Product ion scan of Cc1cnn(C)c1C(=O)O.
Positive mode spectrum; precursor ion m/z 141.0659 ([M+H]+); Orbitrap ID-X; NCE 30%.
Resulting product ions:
141.065;0.39 <C6H9N2O2+>
123.055;0.13 <C6H7N2O+>
97.076;1.00 <C5H9N2+>
95.060;0.03 <C5H7N2+>
95.024;0.02 <C4H3N2O+>
86.003;0.07
82.052;0.03 <C4H6N2+>
70.065;0.09
56.049;0.55
42.034;0.07
